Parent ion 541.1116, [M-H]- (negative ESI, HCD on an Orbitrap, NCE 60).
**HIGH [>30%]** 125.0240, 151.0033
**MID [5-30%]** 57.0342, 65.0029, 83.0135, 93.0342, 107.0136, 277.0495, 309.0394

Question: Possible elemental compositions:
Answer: C18H27F4O12P (+2.3 ppm), C17H25Cl2FN8O7 (-3.4 ppm), C24H20F6N4O2S (-4.1 ppm), C30H22O10 (-4.5 ppm); 361 CHNOPSFCl formulas within 5 ppm
Question: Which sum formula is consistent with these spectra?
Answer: C30H22O10
Question: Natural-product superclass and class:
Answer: Shikimates and Phenylpropanoids; Flavonoids; Flavanones
Question: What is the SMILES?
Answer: O=C1c2c(O)cc(O)cc2OC(c2ccc(O)cc2)C1C1C(=O)c2c(O)cc(O)cc2OC1c1ccc(O)cc1
Question: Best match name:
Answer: Chamaejasmine
